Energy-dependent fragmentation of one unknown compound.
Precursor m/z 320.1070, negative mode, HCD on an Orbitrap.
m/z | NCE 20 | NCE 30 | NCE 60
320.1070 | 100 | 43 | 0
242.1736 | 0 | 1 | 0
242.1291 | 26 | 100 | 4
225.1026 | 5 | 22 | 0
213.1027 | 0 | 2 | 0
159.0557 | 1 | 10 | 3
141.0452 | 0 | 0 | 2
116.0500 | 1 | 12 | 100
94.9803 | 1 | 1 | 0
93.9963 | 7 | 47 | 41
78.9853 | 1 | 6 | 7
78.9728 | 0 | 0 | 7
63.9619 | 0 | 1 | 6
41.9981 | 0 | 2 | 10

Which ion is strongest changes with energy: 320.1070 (C15H18N3O3S-) at the low end, 116.0500 (C8H6N-) at the high end.
Question: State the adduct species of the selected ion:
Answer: [M-H]-
Question: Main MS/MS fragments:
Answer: 242.1291 C14H16N3O-; 225.1026 C14H13N2O-; 116.0500 C8H6N-; 93.9963 CH4NO2S-; 41.9981 CNO-
Question: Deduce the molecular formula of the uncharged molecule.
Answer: C15H19N3O3S
Question: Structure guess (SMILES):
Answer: c1c(C(=O)NC2CCCN(S(C)(=O)=O)C2)[nH]c2ccccc12
